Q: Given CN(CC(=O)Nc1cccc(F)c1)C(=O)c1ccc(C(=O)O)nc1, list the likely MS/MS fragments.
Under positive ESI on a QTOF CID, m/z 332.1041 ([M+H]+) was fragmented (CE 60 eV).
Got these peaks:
75.024=11 78.034=25(C5H4N+) 78.043=10 95.030=55(C6H4F+) 122.024=27
124.057=67(C7H7FN+) 133.046=68 140.051=54(C7H7FNO+) 159.051=19 160.057=71
161.052=15(C9H6FN2+) 167.061=52(C8H8FN2O+) 186.061=52 187.067=100 215.061=17
Ion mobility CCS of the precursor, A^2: 183.9
